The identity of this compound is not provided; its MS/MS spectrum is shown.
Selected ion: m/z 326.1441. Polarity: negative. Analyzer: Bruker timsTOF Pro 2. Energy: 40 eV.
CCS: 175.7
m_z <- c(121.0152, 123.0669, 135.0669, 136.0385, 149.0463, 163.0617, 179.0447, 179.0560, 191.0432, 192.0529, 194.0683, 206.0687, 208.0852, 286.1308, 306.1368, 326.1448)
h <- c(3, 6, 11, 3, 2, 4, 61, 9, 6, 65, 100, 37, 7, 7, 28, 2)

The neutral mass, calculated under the [M-H]- assumption, is 326.1441 + 1.0073 = 327.1514 Da.
34 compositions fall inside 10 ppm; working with C14H19F2N5O2 (+2.1 ppm; RDBE 7).
Main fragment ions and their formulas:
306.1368 C14H17FN5O2-, loss of hydrogen fluoride (FH)
286.1308 C14H16N5O2-, loss of F2H2
208.0852 C8H10N5O2-, loss of C6H8F2
206.0687 C8H8N5O2-, loss of C6H10F2
194.0683 C7H8N5O2-, loss of C7H10F2
192.0529 C7H6N5O2-, loss of C7H12F2
179.0560 C7H7N4O2-, loss of C7H11F2N
135.0669 C6H7N4-, loss of C8H11F2NO2
123.0669 C5H7N4-, loss of C9H11F2NO2
Cleavage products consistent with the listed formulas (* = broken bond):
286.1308 *C1(*)CCCCC1CNc1nc2c(c(=O)[nH]c(=O)n2C)n1C
208.0852 *CNc1nc2c(c(=O)[nH]c(=O)n2C)n1C
206.0687 *CNc1nc2c(c(=O)[nH]c(=O)n2C)n1C
194.0683 *Nc1nc2c(c(=O)[nH]c(=O)n2C)n1C
What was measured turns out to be Cn1c(NCC2CCCCC2(F)F)nc2c1c(=O)[nH]c(=O)n2C, i.e. C14H19F2N5O2.
